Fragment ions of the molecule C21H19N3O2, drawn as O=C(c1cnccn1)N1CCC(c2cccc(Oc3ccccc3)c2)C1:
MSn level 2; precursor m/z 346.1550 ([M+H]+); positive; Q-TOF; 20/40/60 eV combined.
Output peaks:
strong (>30%): 79.029 [C4H3N2+] 107.024 [C5H3N2O+] 129.070 [C10H9+] 130.078 [C10H10+] 136.051 [C6H6N3O+] 181.065 [C13H9O+] 223.112 [C16H15O+] 346.155 [C21H20N3O2+]
CCS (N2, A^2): 181.6
